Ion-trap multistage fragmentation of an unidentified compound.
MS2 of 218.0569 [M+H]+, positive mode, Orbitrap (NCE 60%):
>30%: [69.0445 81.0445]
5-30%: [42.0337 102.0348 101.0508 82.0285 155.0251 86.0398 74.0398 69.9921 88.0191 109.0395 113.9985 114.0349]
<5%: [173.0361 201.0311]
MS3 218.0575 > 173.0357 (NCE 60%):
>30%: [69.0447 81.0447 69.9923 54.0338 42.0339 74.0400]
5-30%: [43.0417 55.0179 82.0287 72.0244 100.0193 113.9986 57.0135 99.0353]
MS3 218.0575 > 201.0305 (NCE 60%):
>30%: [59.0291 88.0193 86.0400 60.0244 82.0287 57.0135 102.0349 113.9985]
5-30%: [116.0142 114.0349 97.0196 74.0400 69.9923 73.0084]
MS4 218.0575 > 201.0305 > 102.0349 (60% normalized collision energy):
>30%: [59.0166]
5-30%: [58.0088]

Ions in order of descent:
C7H9FN3O4+ -(CH3NO)-> C6H6FN2O3+
C7H9FN3O4+ -(H3N)-> C7H6FN2O4+
1. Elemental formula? C7H8FN3O4
2. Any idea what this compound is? (S)-(-)-5-fluorowillardiine
3. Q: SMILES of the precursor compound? NC(Cn1cc(F)c(=O)[nH]c1=O)C(=O)O
